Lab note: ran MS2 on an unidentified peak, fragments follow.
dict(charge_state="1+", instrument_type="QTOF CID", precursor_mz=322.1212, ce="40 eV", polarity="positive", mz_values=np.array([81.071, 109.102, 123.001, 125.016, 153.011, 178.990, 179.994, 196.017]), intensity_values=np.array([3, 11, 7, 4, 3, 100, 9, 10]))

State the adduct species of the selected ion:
[M+H]+
Molecular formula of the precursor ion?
C17H21ClNO3+
Main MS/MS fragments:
196.017 C9H7ClNO2+; 178.990 C9H4ClO2+; 125.016 C7H6Cl+; 123.001 C7H4Cl+; 109.102 C8H13+
Which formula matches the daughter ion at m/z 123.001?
C7H4Cl+
Give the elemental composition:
C17H20ClNO3
Canonical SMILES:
O=C(NCC1CCCC(CO)C1)c1cc2cc(Cl)ccc2o1
